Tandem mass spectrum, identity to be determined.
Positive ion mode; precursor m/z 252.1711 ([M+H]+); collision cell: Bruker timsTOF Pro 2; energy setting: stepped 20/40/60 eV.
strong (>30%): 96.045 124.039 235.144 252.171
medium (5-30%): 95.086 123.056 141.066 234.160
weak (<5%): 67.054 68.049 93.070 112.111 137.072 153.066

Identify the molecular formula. C13H21N3O2
Structure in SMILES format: NCC(NC(=O)CCc1ccon1)C1CCCC1
